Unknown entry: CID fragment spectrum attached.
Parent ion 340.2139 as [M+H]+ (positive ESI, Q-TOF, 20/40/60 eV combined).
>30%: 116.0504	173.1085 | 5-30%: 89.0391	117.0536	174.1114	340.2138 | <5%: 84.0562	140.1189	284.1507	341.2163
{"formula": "C19H25N5O", "smiles": "CCC(C)n1nccc1NC(=O)C(C)N(C)Cc1ccc(C#N)cc1"}
